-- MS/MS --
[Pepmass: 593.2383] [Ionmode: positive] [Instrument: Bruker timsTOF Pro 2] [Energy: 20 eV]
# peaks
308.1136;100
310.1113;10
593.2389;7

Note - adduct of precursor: [2M+Na]+
Deduce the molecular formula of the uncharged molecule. C13H20ClN3O2
Which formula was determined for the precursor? C26H40Cl2N6NaO4+
Can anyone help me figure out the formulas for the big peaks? 308.1136 C13H20ClN3NaO2+
